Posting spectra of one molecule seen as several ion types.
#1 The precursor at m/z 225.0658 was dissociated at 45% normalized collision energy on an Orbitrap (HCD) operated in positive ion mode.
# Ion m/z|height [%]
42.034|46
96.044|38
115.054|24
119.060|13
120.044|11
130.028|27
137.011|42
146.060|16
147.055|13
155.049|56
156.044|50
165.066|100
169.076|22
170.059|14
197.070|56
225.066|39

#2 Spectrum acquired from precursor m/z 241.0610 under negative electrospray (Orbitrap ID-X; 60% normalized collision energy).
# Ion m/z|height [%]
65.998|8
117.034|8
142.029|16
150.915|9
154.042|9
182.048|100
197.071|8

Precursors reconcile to 242.0691 from 225.0658 as [M+H-H2O]+, 242.0683 from 241.0610 as [M-H]-.
Q: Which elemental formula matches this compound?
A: C13H10N2O3
Q: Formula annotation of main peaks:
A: from the [M+H-H2O]+ precursor, 197.070 C12H9N2O+, 169.076 C11H9N2+
Q: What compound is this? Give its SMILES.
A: Cn1cc(C(=O)O)c(-c2coc3ccccc23)n1
Q: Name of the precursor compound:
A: 3-(1-benzofuran-3-yl)-1-methyl-1H-pyrazole-4-carboxylic acid
